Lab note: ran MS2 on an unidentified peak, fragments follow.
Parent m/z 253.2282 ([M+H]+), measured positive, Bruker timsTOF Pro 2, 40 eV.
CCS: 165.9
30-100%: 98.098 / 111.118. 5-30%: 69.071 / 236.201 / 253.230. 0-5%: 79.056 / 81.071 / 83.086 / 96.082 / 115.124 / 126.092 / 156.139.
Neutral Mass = 252.2202
Formula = C15H28N2O
Rdbe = 3
Smiles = CC1CCC(C)(C(=O)NCC2CCCCN2)CC1
